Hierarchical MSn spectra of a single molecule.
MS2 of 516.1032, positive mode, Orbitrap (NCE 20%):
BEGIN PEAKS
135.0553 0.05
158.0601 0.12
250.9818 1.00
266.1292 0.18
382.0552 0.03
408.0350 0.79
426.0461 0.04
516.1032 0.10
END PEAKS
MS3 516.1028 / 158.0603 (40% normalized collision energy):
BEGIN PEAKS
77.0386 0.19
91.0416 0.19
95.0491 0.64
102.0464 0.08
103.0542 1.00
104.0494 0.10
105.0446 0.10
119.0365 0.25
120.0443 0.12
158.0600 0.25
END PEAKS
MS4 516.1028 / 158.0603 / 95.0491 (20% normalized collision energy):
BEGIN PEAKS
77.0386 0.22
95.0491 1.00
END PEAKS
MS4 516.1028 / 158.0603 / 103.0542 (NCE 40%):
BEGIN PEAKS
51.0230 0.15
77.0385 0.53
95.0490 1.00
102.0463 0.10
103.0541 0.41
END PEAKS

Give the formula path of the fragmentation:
C26H23BrN5O2+, minus C16H15BrN4O gives C10H8NO+, minus C2HNO gives C8H7+
{"adduct": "[M+H]+", "formula": "C26H22BrN5O2", "smiles": "C#CCN(Cc1cc2c(=O)nc(C)[nH]c2cc1Br)c1ccc(C(=O)NCc2cccnc2)cc1"}
